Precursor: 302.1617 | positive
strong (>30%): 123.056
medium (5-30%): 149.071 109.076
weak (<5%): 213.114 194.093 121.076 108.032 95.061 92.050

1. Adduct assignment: [M+H]+
2. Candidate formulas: C15H19N5O2 (+1.8 ppm), C12H20FN5O3 (-2.0 ppm), C14H23NO6 (+6.3 ppm); 23 CHNOPSFCl formulas within 10 ppm
3. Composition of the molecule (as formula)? C15H19N5O2
4. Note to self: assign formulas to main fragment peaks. 194.093 C9H12N3O2+, 149.071 C8H9N2O+, 123.056 C6H7N2O+, 121.076 C7H9N2+, 109.076 C6H9N2+, 95.061 C5H7N2+
5. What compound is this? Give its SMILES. CCc1[nH]ncc1C(=O)N(C)CC(=O)Nc1cc(C)ccn1
6. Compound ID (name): 2-[1-(5-ethyl-1H-pyrazol-4-yl)-N-methylformamido]-N-(4-methylpyridin-2-yl)acetamide
7. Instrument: Bruker timsTOF Pro 2
8. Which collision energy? 40 eV
9. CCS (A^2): 173.8
